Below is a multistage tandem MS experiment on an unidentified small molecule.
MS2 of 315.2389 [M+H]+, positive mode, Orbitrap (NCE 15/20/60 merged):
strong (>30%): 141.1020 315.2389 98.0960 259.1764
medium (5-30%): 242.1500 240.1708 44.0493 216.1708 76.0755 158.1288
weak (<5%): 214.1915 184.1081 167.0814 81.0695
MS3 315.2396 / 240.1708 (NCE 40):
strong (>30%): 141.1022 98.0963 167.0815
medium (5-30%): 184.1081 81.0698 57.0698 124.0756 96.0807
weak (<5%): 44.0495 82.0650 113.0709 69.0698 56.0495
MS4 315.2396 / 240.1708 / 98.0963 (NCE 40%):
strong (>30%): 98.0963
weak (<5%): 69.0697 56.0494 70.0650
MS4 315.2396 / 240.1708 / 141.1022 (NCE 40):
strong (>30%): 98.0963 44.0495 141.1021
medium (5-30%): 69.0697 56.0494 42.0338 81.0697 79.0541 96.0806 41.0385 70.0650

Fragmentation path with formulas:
C15H31N4O3+, minus C3H9NO gives C12H22N3O2+, minus C6H10N2O2 gives C6H12N+
C15H31N4O3+, minus C3H9NO gives C12H22N3O2+, minus C5H9NO gives C7H13N2O+
FORMULA	C15H30N4O3
SMILES	COCCNC(=O)NCC1CCN(C(=O)NC(C)(C)C)CC1
